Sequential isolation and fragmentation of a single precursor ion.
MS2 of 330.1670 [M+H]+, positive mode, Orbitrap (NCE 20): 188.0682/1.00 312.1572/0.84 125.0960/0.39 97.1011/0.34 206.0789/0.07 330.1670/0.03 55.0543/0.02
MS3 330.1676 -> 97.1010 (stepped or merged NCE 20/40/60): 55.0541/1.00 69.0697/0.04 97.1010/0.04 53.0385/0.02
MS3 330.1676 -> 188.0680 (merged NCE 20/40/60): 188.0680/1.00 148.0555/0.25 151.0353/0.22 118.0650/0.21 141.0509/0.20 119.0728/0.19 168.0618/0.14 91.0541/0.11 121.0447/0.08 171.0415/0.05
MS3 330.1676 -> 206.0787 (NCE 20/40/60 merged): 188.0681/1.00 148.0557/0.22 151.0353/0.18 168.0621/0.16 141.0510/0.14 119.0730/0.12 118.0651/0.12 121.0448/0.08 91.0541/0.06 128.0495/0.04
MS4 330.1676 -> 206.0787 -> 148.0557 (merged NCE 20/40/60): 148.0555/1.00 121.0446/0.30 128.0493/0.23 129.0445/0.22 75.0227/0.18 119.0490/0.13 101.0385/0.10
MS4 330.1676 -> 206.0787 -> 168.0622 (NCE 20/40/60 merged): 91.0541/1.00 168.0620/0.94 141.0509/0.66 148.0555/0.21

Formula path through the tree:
C17H23F3NO2+ -(C10H10F3NO2)-> C7H13+
C17H23F3NO2+ -(C8H14O2)-> C9H9F3N+
C17H23F3NO2+ -(C8H12O)-> C9H11F3NO+ -(FH3O)-> C9H8F2N+
{"formula": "C17H22F3NO2", "smiles": "O=C(CC1CCCCC1)NCC(O)c1ccc(C(F)(F)F)cc1"}
